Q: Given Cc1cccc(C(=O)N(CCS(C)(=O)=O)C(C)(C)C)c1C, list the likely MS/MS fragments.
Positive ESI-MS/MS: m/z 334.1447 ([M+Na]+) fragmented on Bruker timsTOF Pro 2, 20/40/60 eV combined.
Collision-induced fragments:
334.145: 100 [C16H25NNaO3S+]; 278.083: 17 [C12H17NNaO3S+]; 232.171: 8 [C15H22NO+]; 176.108: 95 [C11H14NO+]; 133.065: 34 [C9H9O+]; 105.070: 19 [C8H9+]
